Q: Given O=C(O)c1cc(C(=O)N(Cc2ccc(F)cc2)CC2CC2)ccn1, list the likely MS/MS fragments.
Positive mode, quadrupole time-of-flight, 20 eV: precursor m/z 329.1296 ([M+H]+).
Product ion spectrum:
109.045 : 5 C7H6F+, 124.087 : 3, 186.072 : 4 C12H9FN+, 200.051 : 11, 229.077 : 4 C13H10FN2O+, 257.107 : 2, 283.125 : 100 C17H16FN2O+, 301.136 : 7 C17H18FN2O2+, 311.119 : 31 C18H16FN2O2+, 329.130 : 71 C18H18FN2O3+
CCS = 177.3
